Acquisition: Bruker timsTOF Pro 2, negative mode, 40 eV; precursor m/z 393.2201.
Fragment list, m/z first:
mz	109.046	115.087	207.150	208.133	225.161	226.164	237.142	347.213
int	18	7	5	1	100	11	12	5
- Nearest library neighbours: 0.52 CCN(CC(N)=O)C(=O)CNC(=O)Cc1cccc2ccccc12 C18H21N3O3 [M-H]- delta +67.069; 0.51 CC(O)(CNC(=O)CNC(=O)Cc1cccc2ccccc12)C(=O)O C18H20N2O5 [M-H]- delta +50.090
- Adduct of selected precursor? [M+HCOO]-
- Formula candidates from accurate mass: C20H29FN2O2 (+1.7 ppm), C18H28F4N2 (+8.7 ppm), C17H30F6 (-9.4 ppm); 23 CHNOPSFCl formulas within 10 ppm
- So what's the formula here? C20H29FN2O2
- Going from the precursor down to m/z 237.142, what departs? C8H12O3
- Give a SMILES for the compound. c1c(F)cccc1CCNC(=O)C(NC(=O)C1CCCCC1)C(C)C
